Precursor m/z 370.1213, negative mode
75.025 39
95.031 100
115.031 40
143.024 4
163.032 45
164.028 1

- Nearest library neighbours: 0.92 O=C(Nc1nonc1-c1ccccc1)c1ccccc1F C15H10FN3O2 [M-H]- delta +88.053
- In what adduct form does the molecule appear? [M-H]-
- MONOISOTOPIC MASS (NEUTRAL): 371.1281
- Formula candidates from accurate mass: C12H23F5NO4P (+0.2 ppm), C19H18FN3O4 (+1.2 ppm), C15H24ClF2NO5 (-6.8 ppm); 97 CHNOPSFCl formulas within 10 ppm
- Which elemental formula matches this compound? C19H18FN3O4
- Molecular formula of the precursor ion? C19H17FN3O4-
- Assign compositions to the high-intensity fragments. 95.031 C6H4F-
- Which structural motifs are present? amide; benzene ring; aryl fluoride
- Candidate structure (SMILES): CCOc1ccc(-c2nonc2NC(=O)c2ccccc2F)cc1OCC
- Instrument: Bruker timsTOF Pro 2
- Which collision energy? 60 eV
- Collision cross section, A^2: 186.2
